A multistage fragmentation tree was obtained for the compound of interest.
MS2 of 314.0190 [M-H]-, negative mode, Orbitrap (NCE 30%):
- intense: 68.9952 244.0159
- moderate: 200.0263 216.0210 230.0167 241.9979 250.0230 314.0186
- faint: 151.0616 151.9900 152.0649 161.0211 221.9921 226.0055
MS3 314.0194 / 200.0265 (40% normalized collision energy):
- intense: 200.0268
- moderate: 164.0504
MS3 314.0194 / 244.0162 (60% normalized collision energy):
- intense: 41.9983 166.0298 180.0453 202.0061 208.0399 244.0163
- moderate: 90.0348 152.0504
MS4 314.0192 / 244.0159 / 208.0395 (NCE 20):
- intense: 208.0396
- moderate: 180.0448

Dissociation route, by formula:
C14H8ClF3NO2-, minus C2HF3O2 gives C12H7ClN-
C14H8ClF3NO2-, minus CHF3 gives C13H7ClNO2-, minus ClH gives C13H6NO2-
Molecular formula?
C14H9ClF3NO2
Structure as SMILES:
O=C1Nc2ccc(Cl)cc2C(C#CC2CC2)(C(F)(F)F)O1
Compound:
efavirenz
